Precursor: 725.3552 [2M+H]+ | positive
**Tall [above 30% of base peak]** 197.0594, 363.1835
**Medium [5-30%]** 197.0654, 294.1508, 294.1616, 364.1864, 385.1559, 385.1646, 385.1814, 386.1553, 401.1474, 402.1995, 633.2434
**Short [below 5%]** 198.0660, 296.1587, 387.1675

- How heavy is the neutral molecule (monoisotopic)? 362.1743
- Formula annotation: C21H22N4O2
- Annotated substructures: amide, benzene ring, piperidine
- Proposed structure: n1nccn1CC1CCCN(C(=O)c2ccc(Oc3ccccc3)cc2)C1
- MS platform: Bruker timsTOF Pro 2
- CE: 20/40/60 eV combined
- Collision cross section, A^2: 267.0
